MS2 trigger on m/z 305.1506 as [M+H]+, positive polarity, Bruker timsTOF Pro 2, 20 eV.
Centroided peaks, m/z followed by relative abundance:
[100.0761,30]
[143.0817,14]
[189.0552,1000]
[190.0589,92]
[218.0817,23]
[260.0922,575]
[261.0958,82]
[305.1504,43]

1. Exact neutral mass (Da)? 304.1423
2. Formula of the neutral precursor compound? C16H20N2O4
3. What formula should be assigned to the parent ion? C16H21N2O4+
4. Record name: 3-[(5-methoxy-2-methyl-1-benzofuran-3-yl)formamido]-N,N-dimethylpropanamide
5. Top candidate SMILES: COc1ccc2oc(C)c(C(=O)NCCC(=O)N(C)C)c2c1
